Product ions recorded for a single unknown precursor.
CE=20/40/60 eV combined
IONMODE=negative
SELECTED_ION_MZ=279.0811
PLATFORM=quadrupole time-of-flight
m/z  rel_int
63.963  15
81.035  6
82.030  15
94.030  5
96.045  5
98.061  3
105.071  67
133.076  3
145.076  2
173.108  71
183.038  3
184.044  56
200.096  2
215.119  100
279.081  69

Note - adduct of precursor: [M-H]-. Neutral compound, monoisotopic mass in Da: 280.0882. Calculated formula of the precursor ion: C13H15N2O3S-. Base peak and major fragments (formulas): 184.044 C8H10NO2S-; 105.071 C8H9-; 63.963 O2S-. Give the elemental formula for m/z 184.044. C8H10NO2S-. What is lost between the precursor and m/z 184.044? C5H5NO. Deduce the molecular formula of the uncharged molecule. C13H16N2O3S. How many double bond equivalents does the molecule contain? 7. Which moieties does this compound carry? sulfonamide; benzene ring. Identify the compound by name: 1-(5-methyl-1,2-oxazol-3-yl)-N-[(4-methylphenyl)methyl]methanesulfonamide. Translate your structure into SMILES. Cc1ccc(CNS(=O)(=O)Cc2cc(C)on2)cc1.
